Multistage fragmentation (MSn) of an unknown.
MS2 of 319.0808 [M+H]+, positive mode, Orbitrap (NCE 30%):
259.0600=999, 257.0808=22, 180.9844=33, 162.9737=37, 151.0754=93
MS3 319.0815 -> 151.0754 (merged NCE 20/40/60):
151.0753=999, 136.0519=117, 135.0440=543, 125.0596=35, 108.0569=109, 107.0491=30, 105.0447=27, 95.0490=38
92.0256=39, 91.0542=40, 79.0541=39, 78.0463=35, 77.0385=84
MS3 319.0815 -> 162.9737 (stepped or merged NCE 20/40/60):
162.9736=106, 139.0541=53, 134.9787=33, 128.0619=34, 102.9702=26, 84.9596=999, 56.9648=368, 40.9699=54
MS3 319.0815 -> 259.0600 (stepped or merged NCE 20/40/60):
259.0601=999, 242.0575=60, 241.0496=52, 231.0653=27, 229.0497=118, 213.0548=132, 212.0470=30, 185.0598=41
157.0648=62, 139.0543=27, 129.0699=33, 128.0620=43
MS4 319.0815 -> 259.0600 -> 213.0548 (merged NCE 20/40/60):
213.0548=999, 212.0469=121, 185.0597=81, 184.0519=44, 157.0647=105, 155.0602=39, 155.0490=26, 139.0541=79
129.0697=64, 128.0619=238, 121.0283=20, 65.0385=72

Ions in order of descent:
C16H15O7+ -(C2H4O2)-> C14H11O5+ -(CH2O2)-> C13H9O3+
Determine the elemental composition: C16H14O7. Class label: Benzopyrans / 1-benzopyrans. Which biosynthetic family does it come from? Polyketides / Xanthones / Methyl xanthones. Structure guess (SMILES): COC(=O)C1c2c(oc3cc(CO)cc(O)c3c2=O)C=CC1O. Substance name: AGI-B4.
